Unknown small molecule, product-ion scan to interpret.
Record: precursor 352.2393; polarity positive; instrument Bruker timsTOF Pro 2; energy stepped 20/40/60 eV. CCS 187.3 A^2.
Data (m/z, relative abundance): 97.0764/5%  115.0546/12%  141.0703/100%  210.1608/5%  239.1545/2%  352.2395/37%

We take [M+H]+, so the intact neutral weighs 352.2393 - 1.0073 = 351.2320 Da.
Of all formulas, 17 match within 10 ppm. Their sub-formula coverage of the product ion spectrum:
C19H30FN3O2 -0.5 ppm, 18%
C22H29N3O +2.7 ppm, 100%
C15H26FN9 +7.1 ppm, 96%
On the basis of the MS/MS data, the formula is C22H29N3O (+2.7 ppm; 10 rings and double bonds).
Main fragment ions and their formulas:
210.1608 C11H20N3O+, loss of C11H10
141.0703 C11H9+, loss of C11H21N3O
97.0764 C5H9N2+, loss of C17H21NO
The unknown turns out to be N-cyclopentyl-2-{4-[(naphthalen-1-yl)methyl]piperazin-1-yl}acetamide; its formula is C22H29N3O and its SMILES is c1cccc2cccc(CN3CCN(CC(=O)NC4CCCC4)CC3)c12.
